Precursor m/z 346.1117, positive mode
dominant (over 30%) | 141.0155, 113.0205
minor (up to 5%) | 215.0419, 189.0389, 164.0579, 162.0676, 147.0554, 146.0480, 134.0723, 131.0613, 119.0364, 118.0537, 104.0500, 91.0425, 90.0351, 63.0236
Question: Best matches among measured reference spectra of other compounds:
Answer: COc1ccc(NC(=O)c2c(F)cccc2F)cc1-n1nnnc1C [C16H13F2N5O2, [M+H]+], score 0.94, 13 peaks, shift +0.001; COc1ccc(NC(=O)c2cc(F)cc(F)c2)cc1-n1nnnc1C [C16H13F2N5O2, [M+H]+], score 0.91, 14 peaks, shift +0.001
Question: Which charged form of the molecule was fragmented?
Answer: [M+H]+
Question: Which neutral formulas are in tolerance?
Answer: C8H15ClF3N9O (+1.2 ppm), C13H14F3N5O3 (-1.3 ppm), C16H13F2N5O2 (+2.0 ppm), C10H16ClN9O3 (-5.9 ppm), C18H20ClN3S (-6.4 ppm); 76 CHNOPSFCl formulas within 10 ppm
Question: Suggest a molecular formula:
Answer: C16H13F2N5O2
Question: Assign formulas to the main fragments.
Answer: 141.0155 C7H3F2O+, 113.0205 C6H3F2+
Question: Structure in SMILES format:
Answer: COc1ccc(NC(=O)c2ccc(F)cc2F)cc1-n1nnnc1C
Question: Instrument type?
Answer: Bruker timsTOF Pro 2
Question: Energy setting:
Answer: 60 eV
Question: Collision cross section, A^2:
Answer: 183.9
